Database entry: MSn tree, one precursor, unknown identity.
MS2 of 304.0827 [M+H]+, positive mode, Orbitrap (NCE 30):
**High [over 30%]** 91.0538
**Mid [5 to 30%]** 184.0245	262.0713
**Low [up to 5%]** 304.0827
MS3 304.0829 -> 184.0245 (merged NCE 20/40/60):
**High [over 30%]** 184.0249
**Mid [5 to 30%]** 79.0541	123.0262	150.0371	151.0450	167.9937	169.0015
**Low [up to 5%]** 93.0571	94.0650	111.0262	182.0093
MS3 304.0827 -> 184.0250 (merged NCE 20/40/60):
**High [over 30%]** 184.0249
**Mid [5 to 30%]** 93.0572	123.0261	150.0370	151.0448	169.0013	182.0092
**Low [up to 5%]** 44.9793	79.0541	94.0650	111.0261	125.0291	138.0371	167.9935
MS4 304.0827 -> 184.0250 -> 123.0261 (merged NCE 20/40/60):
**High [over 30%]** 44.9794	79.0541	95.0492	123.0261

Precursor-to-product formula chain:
C16H18NOS2+ -(C8H8O)-> C8H10NS2+ -(CH3NS)-> C7H7S+
Formula	C16H17NOS2
Smiles	Cc1cc(SC)c(C(C)=O)c(=S)n1Cc1ccccc1
